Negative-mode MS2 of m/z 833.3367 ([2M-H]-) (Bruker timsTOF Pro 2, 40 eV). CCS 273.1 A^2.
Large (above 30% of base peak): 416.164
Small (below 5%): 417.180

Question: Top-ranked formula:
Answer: C21H27N3O4S
Question: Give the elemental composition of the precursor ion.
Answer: C42H53N6O8S2-
